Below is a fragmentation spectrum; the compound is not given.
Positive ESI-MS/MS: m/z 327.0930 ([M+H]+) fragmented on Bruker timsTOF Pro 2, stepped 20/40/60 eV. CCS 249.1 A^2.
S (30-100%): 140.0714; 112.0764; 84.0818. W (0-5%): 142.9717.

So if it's [M+H]+, the molecule itself is 327.0930 - 1.0073 = 326.0857 Da.
Mass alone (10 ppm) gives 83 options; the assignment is C15H19ClN2O2S, error +0.5 ppm, RDBE 7.
What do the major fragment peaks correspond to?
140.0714 C7H10NO2+, loss of C8H10ClNS
112.0764 C6H10NO+, loss of C9H10ClNOS
84.0818 C5H10N+, loss of C10H10ClNO2S; tetrahydropyridinium (piperidine type)
Answer: C15H19ClN2O2S, O=C(CN1CCCCC1=O)NCCSc1ccc(Cl)cc1
